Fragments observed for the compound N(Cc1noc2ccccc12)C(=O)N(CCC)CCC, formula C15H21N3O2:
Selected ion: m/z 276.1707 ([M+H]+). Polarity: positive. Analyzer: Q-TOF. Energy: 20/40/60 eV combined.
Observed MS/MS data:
<productMz>77.0385 86.0601 102.1279 128.1074 132.0446 175.0504 276.1707</productMz>
<h>3 30 4 100 6 4 3</h>
<annotation>"C6H5+" "C4H8NO+" "C6H16N+" "C7H14NO+" "C8H6NO+" "C9H7N2O2+" "C15H22N3O2+"</annotation>
CCS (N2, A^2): 166.1
